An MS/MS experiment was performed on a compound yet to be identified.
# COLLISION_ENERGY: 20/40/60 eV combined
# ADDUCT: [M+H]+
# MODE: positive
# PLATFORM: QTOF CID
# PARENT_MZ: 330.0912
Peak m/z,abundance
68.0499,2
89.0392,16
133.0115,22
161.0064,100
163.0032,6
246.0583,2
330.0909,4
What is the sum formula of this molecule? C16H15N3O3S
Please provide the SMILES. Cc1noc(C2CC(O)CN2C(=O)c2cc3ccccc3s2)n1
